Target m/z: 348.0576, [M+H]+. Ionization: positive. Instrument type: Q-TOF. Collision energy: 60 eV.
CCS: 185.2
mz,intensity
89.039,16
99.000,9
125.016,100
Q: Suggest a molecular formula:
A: C16H14ClN3O2S
Q: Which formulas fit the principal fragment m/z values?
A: 125.016 C7H6Cl+, 89.039 C7H5+
Q: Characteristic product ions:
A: 125.016 = chlorobenzyl
Q: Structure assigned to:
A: N-[(4-chlorophenyl)methyl]-6-methanesulfonylquinazolin-4-amine
Q: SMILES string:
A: c1nc(NCc2ccc(Cl)cc2)c2cc(S(C)(=O)=O)ccc2n1
